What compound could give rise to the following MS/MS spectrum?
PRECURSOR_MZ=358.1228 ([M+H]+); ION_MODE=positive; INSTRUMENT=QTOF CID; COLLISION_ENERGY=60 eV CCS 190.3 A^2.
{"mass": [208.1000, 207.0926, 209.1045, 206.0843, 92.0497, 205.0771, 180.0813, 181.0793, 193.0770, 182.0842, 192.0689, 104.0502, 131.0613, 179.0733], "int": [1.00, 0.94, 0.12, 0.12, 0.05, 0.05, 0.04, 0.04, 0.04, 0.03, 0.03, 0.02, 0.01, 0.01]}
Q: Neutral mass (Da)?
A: 357.1147
Q: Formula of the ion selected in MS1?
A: C18H20N3O3S+
Q: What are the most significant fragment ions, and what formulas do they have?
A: 207.0926 C14H11N2+, 205.0771 C14H9N2+, 193.0770 C13H9N2+
Q: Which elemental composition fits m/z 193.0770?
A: C13H9N2+
Q: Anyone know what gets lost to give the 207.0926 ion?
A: C4H9NO3S
Q: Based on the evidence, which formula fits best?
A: C18H19N3O3S
Q: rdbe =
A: 11
Q: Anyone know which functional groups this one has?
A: sulfonamide; benzene ring; pyridine; morpholine; imidazole
Q: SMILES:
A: c1ccc(C)c2nc(-c3cccc(S(=O)(=O)N4CCOCC4)c3)cn12
Q: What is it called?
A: 4-(3-{8-methylimidazo[1,2-a]pyridin-2-yl}benzenesulfonyl)morpholine
